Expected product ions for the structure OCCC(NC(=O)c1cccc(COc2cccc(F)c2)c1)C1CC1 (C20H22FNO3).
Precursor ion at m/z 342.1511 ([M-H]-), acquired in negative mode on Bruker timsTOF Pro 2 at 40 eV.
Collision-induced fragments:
strong (>30%): 111.025 [C6H4FO-] 133.053 [C8H7NO-] 231.127 [C14H17NO2-]
medium (5-30%): 95.030 [C6H4F-] 120.045 [C7H6NO-] 148.040 [C8H6NO2-] 201.072 [C13H10FO-] 244.079 [C14H11FNO2-] 246.115 [C14H16NO3-] 342.152 [C20H21FNO3-]
weak (<5%): 90.048 [C7H6-] 96.045 [C5H6NO-] 105.033 [C7H5O-] 108.021 [C6H4O2-] 123.025 [C7H4FO-] 132.057 200.064 [C13H9FO-] 201.117
